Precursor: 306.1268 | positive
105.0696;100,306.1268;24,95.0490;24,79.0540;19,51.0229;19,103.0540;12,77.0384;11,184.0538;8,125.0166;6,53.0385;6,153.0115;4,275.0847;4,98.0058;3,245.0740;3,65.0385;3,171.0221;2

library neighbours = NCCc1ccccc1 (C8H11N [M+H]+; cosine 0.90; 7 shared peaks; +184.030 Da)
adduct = [M+H]+
candidate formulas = C15H19N3O2S (-0.9 ppm), C13H21FNO4P (+1.0 ppm), C10H20ClN7S (+1.9 ppm), C10H22F3N3S2 (-3.9 ppm); 22 CHNOPSFCl formulas within 5 ppm
formula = C15H19N3O2S
diagnostic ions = 77.0384 = phenyl
smiles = CNC(=O)Cn1c(CO)cnc1SCc1ccccc1C
instrument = Orbitrap ID-X, MSn scans merged into one pseudo-MS2
collision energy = NCE 20/30/40/60 merged
